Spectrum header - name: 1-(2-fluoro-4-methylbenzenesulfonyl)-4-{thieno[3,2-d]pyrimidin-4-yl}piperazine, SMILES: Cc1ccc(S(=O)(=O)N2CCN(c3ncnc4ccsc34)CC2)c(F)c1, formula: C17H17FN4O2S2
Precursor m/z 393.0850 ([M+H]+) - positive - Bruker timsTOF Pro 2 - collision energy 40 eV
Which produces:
strong (>30%): 165.036 393.086 [C17H18FN4O2S2+] 178.044 [C8H8N3S+]
medium (5-30%): 164.029 152.028 [C6H6N3S+] 219.071 187.098 220.077 136.009 [C6H4N2S+] 193.067 177.036 192.059 [C9H10N3S+]
weak (<5%): 150.025 191.043 176.028 [C8H6N3S+]
Collision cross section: 186.2
